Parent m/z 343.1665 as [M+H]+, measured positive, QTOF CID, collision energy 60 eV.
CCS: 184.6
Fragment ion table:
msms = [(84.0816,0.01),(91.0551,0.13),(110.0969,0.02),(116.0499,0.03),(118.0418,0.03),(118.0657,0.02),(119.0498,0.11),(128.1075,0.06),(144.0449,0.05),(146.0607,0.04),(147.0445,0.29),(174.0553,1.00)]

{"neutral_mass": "342.1580", "formula": "C19H22N2O4", "rdbe": "10", "smiles": "Cc1ccc2c(c1)C(=O)N(CCC(=O)N1CCOC3CCCC31)C2=O"}
